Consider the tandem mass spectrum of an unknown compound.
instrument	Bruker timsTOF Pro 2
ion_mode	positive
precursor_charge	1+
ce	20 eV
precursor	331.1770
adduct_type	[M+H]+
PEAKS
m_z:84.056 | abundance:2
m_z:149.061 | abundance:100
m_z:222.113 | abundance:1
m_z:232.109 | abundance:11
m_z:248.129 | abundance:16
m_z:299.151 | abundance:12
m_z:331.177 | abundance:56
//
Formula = C17H22N4O3
Smiles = COCc1ccc(C(=O)N2CC(OC)CC2c2nncn2C)cc1
